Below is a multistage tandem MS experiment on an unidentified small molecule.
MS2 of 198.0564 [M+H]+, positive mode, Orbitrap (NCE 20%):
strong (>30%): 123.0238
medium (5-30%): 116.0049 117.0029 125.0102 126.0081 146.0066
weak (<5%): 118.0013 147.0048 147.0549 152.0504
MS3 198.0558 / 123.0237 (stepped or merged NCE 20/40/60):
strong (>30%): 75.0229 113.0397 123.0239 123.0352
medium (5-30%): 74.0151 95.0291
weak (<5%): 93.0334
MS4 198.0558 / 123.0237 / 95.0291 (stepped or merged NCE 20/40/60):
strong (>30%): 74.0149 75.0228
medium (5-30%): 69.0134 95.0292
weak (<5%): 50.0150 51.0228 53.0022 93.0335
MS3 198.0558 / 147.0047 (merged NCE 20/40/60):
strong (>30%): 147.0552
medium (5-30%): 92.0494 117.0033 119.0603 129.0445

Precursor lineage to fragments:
C9H9FNO3+, minus C2H5NO2 gives C7H4FO+, minus CO gives C6H4F+
{"formula": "C9H8FNO3", "smiles": "O=C(O)CNC(=O)c1ccccc1F"}
